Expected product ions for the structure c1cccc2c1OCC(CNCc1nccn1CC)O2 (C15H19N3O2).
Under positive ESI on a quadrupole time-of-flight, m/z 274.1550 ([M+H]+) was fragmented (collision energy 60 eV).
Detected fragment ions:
+++ [above 30% of base peak]:
81.0455 [C4H5N2+], 109.0768 [C6H9N2+]
++ [5-30%]:
97.0764 [C5H9N2+]
+ [below 5%]:
69.0452 [C3H5N2+]
CCS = 158.0
